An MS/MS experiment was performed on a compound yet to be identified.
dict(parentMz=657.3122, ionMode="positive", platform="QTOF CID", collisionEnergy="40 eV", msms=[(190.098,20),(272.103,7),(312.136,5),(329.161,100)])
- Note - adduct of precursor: [2M+H]+
- Assigned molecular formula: C17H20N4O3
- What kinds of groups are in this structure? amide; lactam; benzene ring; pyrimidine
- What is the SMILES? CCN1CC(C(=O)N(C)Cc2nc3ccccc3c(=O)[nH]2)CC1=O
